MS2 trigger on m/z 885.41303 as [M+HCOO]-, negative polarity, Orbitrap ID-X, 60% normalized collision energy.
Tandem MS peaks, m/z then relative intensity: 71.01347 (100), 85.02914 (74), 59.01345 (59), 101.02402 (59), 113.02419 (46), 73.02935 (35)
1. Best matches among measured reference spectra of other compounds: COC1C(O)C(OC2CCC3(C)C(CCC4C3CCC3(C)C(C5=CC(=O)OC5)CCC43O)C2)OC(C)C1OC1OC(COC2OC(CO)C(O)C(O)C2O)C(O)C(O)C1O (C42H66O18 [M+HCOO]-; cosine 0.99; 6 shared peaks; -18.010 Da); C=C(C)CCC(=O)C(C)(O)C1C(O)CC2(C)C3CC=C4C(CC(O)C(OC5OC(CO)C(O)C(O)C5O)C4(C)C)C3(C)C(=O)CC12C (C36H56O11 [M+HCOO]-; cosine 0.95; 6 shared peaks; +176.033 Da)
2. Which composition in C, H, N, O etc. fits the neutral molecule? C42H64O17
3. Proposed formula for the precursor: C43H65O19-
4. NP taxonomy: Terpenoids / Steroids
5. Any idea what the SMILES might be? COC1CC(OC2CCC3(C)C(CCC45CCC(C6=CC(=O)OC6)C(C)(CCC43)C5=O)C2)OC(C)C1OC1OC(COC2OC(CO)C(O)C(O)C2O)C(O)C(O)C1O
6. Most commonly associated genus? Nerium
